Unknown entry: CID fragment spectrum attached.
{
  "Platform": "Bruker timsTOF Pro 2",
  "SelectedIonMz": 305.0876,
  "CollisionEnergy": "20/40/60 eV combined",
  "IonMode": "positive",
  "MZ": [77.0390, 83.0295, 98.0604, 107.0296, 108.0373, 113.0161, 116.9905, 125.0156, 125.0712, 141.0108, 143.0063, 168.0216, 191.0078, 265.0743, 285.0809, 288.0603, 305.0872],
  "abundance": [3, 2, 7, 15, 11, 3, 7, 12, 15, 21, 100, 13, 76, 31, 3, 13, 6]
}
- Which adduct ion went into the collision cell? [M+H]+
- Molecular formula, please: C13H15ClF2N2O2
- What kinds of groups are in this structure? lactam, secondary amine, benzene ring, aryl chloride
- Tentative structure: c1(CNC2CCC(=O)NC2)cc(Cl)ccc1OC(F)F
